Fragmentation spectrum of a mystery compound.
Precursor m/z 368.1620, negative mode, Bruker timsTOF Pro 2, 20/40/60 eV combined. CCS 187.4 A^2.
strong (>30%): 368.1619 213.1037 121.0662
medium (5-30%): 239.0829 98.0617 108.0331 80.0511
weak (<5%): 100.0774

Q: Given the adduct [M-H]-, what is the neutral mass? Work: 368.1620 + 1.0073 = 369.1693 Da.
The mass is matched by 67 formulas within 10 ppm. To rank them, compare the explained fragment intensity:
C13H23N9O2S -0.7 ppm, 100%
C20H23N3O4 +1.1 ppm, 100%
C10H21F2N9O4 +2.2 ppm, 100%
C12H27N5O6S +2.9 ppm, 100%
C18H28NO5P -3.3 ppm, 100%
Result: C20H23N3O4 (+1.1 ppm, RDBE 11). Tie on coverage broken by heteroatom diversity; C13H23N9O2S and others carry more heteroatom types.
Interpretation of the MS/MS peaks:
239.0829 C14H11N2O2-, loss of C6H11NO2
213.1037 C13H13N2O-, loss of C7H9NO3
121.0662 C8H9O-, loss of C12H13N3O3
108.0331 C5H4N2O-, loss of C15H18NO3
98.0617 C5H8NO-, loss of C15H14N2O3
Candidate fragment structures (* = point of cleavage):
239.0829 *C(=O)Nc1cccnc1Oc1cccc(C)c1C
213.1037 *Nc1cccnc1Oc1cccc(C)c1C
121.0662 *Oc1cccc(C)c1C
108.0331 *Nc1cccnc1O*
Formula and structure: C20H23N3O4; Cc1cccc(Oc2ncccc2NC(=O)C(=O)N2CCCC(O)C2)c1C
